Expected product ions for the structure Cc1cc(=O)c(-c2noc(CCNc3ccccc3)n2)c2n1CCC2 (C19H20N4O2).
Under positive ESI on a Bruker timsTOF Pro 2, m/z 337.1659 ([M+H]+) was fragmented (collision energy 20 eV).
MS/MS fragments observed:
(175.0883,209), (176.0719,23), (190.0973,110)
(204.1133,127), (232.1076,740), (337.1657,999)
